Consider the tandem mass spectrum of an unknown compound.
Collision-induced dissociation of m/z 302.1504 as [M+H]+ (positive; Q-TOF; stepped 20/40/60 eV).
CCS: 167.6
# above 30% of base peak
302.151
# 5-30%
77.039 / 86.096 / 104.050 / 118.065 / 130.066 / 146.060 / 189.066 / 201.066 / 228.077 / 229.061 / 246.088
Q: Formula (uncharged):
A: C16H19N3O3
Q: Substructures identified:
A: amide, benzene ring, pyrimidine
Q: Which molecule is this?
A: N-(2-methylpropyl)-2-[3-(pyrimidin-2-yloxy)phenoxy]acetamide
Q: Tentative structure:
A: CC(C)CNC(=O)COc1cccc(Oc2ncccn2)c1
